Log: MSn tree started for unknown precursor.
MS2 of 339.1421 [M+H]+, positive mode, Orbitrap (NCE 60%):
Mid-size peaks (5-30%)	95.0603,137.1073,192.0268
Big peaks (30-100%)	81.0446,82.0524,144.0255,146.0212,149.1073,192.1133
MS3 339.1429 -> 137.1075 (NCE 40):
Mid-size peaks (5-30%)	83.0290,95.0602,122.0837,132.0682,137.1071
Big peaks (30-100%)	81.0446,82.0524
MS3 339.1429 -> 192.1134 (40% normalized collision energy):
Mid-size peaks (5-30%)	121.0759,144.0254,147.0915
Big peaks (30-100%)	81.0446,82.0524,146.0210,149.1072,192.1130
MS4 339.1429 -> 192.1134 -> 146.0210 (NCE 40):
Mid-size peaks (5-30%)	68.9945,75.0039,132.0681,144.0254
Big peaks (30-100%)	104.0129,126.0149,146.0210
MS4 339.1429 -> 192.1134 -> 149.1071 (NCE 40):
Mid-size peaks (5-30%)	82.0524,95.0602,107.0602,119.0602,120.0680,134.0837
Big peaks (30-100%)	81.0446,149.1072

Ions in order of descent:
C16H18F3N4O+ -(C8H5F3N2O)-> C8H13N2+
C16H18F3N4O+ -(C6H4F3N)-> C10H14N3O+ -(CHNO)-> C9H13N2+
1. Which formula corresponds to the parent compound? C16H17F3N4O
2. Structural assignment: [nH]1ccnc1CC1CCN(C(=O)c2ncccc2C(F)(F)F)CC1
